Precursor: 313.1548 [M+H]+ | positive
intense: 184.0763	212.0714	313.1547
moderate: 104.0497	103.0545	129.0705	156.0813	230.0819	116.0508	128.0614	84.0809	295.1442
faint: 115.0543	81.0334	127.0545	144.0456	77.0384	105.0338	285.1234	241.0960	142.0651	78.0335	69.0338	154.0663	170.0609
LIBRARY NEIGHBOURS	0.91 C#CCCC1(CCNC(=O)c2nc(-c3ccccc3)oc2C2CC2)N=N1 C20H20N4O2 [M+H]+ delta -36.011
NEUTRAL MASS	312.1474
FORMULA	C18H20N2O3
NEUTRAL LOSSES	H2O (water) to 295.1442
SMILES	c1ccccc1-c1nc(C(=O)N2CCC(O)CC2)c(C2CC2)o1
INSTRUMENT	Bruker timsTOF Pro 2
COLLISION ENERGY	20/40/60 eV combined
CCS	177.1
